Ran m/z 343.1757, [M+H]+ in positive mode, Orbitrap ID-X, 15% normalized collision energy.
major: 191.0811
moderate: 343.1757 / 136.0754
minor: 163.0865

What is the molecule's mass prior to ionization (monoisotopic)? 342.1692
What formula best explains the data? C18H22N4O3
Parent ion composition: C18H23N4O3+
Formula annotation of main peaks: 191.0811 C10H11N2O2+, 163.0865 C9H11N2O+, 136.0754 C8H10NO+
What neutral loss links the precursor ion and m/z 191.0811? C8H12N2O
Substructure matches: amide; pyridine
Elucidated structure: CCOc1ccc(CNC(=O)C(C)n2nc3c(cc2=O)CCC3)cn1
